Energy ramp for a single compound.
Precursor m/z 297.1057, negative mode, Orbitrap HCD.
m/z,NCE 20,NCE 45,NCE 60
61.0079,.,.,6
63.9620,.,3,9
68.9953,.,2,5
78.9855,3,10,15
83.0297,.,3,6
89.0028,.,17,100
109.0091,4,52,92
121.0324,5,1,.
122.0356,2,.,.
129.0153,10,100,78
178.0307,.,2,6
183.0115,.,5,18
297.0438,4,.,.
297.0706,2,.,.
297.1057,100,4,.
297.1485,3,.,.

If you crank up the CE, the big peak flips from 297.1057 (C14H15F2N2O3-) to 89.0028 (C6HO-).
Ion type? [M-H]-
Provide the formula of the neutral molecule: C14H16F2N2O3
Structure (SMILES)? CC(CN1CCCC1=O)NC(=O)c1c(F)ccc(O)c1F
